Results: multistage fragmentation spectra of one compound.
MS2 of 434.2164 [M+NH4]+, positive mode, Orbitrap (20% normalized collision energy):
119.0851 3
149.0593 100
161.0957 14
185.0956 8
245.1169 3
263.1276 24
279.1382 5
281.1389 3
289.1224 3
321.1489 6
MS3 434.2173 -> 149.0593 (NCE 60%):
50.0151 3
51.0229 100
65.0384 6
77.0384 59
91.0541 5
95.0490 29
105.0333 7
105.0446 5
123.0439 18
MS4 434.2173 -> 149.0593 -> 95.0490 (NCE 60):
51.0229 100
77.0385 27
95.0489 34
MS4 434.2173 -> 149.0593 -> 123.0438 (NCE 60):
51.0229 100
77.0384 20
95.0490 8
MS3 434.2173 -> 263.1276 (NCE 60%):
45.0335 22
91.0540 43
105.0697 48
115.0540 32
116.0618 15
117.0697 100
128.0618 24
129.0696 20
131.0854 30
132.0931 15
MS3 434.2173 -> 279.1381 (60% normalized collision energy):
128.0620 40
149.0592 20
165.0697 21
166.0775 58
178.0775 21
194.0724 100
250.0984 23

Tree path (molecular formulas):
C23H32NO7+ -(C14H23NO5)-> C9H9O2+ -(C3H2O)-> C6H7O+
C23H32NO7+ -(C14H23NO5)-> C9H9O2+ -(C2H2)-> C7H7O2+
C23H32NO7+ -(C8H13NO3)-> C15H19O4+
C23H32NO7+ -(C4H13NO5)-> C19H19O2+
Anyone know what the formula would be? C23H28O7
Structural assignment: C(c1ccc2c(c1)OCCO2)c1cc(C2OC(CO)C(O)C(O)C2O)ccc1CC
What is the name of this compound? Licogliflozin
